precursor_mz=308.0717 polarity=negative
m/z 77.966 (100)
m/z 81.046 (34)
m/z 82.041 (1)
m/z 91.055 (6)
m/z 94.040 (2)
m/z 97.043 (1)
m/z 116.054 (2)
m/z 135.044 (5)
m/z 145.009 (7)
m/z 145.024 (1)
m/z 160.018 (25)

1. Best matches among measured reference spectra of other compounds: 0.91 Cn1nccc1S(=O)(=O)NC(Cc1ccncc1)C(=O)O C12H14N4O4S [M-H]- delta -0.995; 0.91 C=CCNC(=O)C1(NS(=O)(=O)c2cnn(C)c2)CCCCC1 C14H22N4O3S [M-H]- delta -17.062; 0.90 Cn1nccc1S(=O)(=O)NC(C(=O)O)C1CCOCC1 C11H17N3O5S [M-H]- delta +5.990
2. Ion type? [M-H]-
3. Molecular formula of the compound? C13H15N3O4S
4. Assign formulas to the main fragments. 160.018 C4H6N3O2S-; 81.046 C4H5N2-; 77.966 NO2S-
5. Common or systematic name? 3-[2-(1-methyl-1H-pyrazole-5-sulfonamido)ethyl]benzoic acid
6. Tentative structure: Cn1nccc1S(=O)(=O)NCCc1cccc(C(=O)O)c1
7. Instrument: Bruker timsTOF Pro 2
8. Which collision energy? 60 eV
9. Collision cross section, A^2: 164.4
